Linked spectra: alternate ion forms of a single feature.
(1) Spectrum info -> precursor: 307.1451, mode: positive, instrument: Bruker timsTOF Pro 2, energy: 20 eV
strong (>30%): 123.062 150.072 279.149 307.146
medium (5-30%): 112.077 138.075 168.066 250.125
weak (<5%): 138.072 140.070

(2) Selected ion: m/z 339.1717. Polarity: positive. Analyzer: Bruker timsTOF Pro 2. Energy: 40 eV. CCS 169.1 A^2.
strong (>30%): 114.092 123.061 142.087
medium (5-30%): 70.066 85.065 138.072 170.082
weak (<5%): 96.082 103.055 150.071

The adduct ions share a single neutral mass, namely 338.1640 from 307.1451 as [M+H-CH3OH]+; 338.1644 from 339.1717 as [M+H]+.
{"formula": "C17H23FN2O4", "fragments": "from the [M+H]+ precursor, 142.087 C7H12NO2+, 138.072 C8H9FN+, 123.061 C8H8F+, 114.092 C6H12NO+, 85.065 C5H9O+", "smiles": "COCc1cc(CNC(=O)CN2CCCCC(O)C2=O)ccc1F", "name": "N-{[4-fluoro-3-(methoxymethyl)phenyl]methyl}-2-(3-hydroxy-2-oxoazepan-1-yl)acetamide"}
